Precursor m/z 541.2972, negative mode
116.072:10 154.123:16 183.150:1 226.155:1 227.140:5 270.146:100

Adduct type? [2M-H]-
What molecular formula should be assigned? C12H21N3O4
Which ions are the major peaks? 270.146 C12H20N3O4-, 227.140 C11H19N2O3-, 154.123 C9H16NO-, 116.072 C5H10NO2-
Structural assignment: CC(C)N(CC(=O)O)C(=O)C1CCCN(C(N)=O)C1
Instrument: Bruker timsTOF Pro 2
CE: stepped 20/40/60 eV
CCS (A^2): 226.4
